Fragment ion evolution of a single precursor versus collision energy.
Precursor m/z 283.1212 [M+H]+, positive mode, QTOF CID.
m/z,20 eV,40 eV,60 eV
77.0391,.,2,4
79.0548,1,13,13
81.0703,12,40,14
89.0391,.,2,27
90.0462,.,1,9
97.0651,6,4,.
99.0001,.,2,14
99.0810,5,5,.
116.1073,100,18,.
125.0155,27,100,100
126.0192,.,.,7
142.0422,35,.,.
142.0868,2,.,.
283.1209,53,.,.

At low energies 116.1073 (C6H14NO+) dominates the spectrum; 125.0155 (C7H6Cl+) does so at high energies.
formula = C14H19ClN2O2
smiles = O1CCCC(CNC(=O)NCc2cccc(Cl)c2)C1
